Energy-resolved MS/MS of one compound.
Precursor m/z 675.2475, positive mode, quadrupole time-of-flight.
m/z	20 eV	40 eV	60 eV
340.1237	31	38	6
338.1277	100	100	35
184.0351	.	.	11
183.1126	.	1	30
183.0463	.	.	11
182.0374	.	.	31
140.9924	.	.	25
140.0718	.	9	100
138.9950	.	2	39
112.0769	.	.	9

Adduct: [2M+H]+
Fragments: 183.1126 C9H15N2O2+, 182.0374 C9H9ClNO+, 140.0718 C7H10NO2+, 138.9950 C7H4ClO+
Formula: C16H20ClN3O3
Smiles: c1ccc(Cl)c(C(=O)NCCNC(=O)C2CCN(C)C(=O)C2)c1
Name: 2-chloro-N-{2-[(1-methyl-2-oxopiperidin-4-yl)formamido]ethyl}benzamide
